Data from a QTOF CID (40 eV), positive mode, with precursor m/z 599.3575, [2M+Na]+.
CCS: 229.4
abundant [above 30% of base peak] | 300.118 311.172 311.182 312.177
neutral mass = 288.1838
formula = C17H24N2O2
